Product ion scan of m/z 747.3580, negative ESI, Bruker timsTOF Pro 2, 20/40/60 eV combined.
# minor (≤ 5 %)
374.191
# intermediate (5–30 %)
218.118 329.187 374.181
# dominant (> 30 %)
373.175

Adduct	[2M-H]-
Formula	C20H26N2O5
Fragments	329.187 C19H25N2O3-, 218.118 C13H16NO2-
Smiles	N1(C(=O)c2ccc(NC(=O)C3CCOC(C)C3)cc2)CCC(C(=O)O)CC1
